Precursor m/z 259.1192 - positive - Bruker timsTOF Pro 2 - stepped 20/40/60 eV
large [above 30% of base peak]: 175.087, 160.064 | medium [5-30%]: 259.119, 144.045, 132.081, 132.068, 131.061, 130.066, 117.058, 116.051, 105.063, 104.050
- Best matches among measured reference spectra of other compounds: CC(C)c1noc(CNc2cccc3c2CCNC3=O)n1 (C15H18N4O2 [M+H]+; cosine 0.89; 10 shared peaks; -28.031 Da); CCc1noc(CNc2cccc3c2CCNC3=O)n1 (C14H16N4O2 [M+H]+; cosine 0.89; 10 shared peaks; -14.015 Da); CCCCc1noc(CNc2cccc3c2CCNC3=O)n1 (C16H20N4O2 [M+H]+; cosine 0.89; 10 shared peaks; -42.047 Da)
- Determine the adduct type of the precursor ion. [M+H]+
- Possible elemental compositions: C13H14N4O2 (+1.0 ppm), C8H15ClN8 (+4.3 ppm), C11H19N2O3P (-5.4 ppm), C6H19FN6S2 (+8.8 ppm), C8H20FN2O4P (-9.9 ppm); 17 CHNOPSFCl formulas within 10 ppm
- What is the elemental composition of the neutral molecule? C13H14N4O2
- What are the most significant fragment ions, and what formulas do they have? 175.087 C10H11N2O+; 160.064 C9H8N2O+; 132.081 C9H10N+; 130.066 C9H8N+; 117.058 C8H7N+
- Number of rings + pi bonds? 9
- Moieties: lactam, aniline nitrogen, benzene ring
- Putative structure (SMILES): Cc1noc(CNc2cccc3c2CCNC3=O)n1
